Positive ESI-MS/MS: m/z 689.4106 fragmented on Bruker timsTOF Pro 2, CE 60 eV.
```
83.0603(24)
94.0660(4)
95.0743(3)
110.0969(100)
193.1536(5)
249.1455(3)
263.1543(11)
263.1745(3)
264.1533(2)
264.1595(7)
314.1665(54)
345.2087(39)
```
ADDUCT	[2M+H]+
NEUTRAL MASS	344.2012
FORMULA	C19H25FN4O
FRAGMENTS	345.2087 C19H26FN4O+; 314.1665 C18H21FN3O+; 110.0969 C7H12N+
SMILES	CN1CCCC(CNC(=O)Cc2ccccc2F)C1c1cncn1C
NAME	2-(2-fluorophenyl)-N-{[(2R,3S)-1-methyl-2-(1-methyl-1H-imidazol-5-yl)piperidin-3-yl]methyl}acetamide
